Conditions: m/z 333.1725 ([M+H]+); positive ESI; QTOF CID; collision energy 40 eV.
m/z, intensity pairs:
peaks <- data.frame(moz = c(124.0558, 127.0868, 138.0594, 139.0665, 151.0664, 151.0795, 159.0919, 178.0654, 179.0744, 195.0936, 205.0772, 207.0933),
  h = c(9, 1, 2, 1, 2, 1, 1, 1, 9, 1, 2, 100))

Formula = C17H21FN4O2
Smiles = CC(C)(C)c1noc(CNc2cc(N3CCCC3=O)ccc2F)n1
